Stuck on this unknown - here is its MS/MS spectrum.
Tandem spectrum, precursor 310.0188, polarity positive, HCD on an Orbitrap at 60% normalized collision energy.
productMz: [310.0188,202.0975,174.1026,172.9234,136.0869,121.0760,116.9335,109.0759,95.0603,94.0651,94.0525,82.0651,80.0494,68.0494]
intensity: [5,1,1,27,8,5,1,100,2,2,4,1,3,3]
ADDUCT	[M+H]+
FRAGMENTS	172.9234 C5H2BrO2+; 136.0869 C7H10N3+; 109.0759 C6H9N2+
FORMULA	C12H12BrN3O2
GROUPS	amide; furan; imidazole; aryl bromide
SMILES	Cn1cnc2c1CN(C(=O)c1ccc(Br)o1)CC2
NAME	5-(5-BROMOFURAN-2-CARBONYL)-3-METHYL-3H,4H,5H,6H,7H-IMIDAZO[4,5-C]PYRIDINE
